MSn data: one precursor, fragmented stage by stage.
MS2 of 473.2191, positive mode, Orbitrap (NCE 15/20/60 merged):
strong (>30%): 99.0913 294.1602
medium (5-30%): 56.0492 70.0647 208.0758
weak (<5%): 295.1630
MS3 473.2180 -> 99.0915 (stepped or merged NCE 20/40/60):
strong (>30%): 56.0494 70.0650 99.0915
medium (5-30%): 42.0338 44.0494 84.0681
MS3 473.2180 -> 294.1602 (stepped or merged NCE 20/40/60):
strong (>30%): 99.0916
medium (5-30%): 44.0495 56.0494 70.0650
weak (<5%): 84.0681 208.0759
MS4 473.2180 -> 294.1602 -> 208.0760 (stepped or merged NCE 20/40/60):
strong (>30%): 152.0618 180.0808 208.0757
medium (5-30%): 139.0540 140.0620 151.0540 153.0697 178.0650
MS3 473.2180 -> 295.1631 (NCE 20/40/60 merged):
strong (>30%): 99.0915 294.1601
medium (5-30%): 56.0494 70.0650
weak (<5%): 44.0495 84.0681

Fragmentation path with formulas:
C27H29N4O4+ -(C22H18N2O4)-> C5H11N2+
C27H29N4O4+ -(C9H9NO3)-> C18H20N3O+ -(C4H10N2)-> C14H10NO+
- Which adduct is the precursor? [M+H]+
- Composition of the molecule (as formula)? C27H28N4O4
- SMILES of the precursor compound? COc1ccc(NC(=O)N2CCN(Cc3nc4cc(-c5ccccc5)ccc4o3)CC2)c(OC)c1
